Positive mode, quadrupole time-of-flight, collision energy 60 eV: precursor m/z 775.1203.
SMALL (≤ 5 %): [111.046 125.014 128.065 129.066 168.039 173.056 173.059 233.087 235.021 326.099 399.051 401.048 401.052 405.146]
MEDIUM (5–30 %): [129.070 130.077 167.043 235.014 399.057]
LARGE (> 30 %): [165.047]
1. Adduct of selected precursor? [2M+Na]+
2. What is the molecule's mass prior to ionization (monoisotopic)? 376.0648
3. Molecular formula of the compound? C18H17ClN2O3S
4. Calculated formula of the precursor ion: C36H34Cl2N4NaO6S2+
5. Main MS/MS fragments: 165.047 C10H10Cl+; 130.077 C10H10+; 129.070 C10H9+
6. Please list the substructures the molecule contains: sulfonamide, benzene ring, aryl chloride
7. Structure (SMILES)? O=S(=O)(Cc1noc2ccccc12)NC(c1ccc(Cl)cc1)C1CC1
